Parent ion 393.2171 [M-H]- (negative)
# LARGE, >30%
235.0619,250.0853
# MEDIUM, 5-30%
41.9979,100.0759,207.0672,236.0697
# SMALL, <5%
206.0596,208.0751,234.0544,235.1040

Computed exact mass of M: 394.2256
Molecular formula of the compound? C24H30N2O3
Can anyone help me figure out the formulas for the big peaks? 250.0853 C16H12NO2-; 100.0759 C5H10NO-; 41.9979 CNO-
Structure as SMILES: CCOc1ccc(C(CNC(=O)CC(C)C)c2c[nH]c3ccccc23)cc1OC
MS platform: Orbitrap ID-X
Collision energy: NCE 60
